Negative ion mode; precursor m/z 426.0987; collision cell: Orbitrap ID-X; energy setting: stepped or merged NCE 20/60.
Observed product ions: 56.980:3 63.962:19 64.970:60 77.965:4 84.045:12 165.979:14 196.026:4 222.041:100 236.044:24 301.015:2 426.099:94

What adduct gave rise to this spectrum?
[M-H]-
Can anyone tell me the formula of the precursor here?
C18H24N3O3S3-
Which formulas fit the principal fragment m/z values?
222.041 C11H12NS2-, 165.979 C7H4NS2-, 84.045 C4H6NO-, 77.965 NO2S-, 64.970 HO2S-, 63.962 O2S-
Composition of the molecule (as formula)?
C18H25N3O3S3
SMILES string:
C1CCC(=O)N1CCCNS(=O)(=O)c1cc(-c2nc(C(C)(C)C)cs2)cs1
Library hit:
4-(4-tert-butyl-1,3-thiazol-2-yl)-N-[3-(2-oxopyrrolidin-1-yl)propyl]thiophene-2-sulfonamide
